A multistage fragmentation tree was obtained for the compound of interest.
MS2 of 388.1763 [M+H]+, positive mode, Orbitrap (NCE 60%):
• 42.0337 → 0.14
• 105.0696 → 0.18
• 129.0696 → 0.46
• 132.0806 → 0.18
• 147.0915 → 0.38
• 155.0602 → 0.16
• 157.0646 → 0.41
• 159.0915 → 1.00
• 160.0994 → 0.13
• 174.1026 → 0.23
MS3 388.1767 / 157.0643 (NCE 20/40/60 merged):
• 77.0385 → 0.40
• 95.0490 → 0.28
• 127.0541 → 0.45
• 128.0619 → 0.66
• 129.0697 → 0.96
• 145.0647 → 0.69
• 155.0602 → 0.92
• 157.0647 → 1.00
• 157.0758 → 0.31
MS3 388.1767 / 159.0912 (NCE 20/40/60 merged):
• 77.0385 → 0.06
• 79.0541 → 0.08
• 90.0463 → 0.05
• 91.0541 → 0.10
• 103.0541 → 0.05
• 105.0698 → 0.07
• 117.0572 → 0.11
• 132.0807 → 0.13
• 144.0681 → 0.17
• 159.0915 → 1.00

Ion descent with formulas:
C22H22N5O2+, minus C11H13N5O gives C11H9O+
Q: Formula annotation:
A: C22H21N5O2
Q: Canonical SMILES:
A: Cc1ccc(-n2nnnc2CNC(=O)COc2ccc3ccccc3c2)cc1C
